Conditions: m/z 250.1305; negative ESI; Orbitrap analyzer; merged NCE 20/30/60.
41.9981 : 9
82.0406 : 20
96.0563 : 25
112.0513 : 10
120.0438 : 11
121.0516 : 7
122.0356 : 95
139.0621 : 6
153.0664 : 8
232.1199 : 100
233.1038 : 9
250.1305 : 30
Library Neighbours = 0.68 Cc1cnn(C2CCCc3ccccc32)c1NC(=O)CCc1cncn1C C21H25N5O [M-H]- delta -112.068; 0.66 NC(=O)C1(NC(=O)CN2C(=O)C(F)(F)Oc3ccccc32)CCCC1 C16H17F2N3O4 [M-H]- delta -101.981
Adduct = [M-H]-
Formula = C11H17N5O2
Diagnostic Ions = 41.9981 = cyanate
Rdbe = 6
Smiles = C(N)(=O)C1CCCCN1C(=O)Cc1n[nH]c(C)n1
